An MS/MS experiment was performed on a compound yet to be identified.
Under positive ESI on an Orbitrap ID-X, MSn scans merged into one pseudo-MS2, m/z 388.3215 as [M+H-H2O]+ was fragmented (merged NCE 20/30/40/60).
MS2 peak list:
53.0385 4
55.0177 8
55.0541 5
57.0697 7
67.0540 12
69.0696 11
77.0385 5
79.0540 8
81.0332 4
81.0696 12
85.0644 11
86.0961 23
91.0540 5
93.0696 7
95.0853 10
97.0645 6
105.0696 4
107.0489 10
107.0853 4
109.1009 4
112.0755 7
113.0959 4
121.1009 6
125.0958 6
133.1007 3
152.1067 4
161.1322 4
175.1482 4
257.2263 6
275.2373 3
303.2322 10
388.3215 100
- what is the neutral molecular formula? C25H43NO3
- Deduced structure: CCCCCC=CC(CCCCCCCC=CC=CC(=O)N1CCCCC1)OO
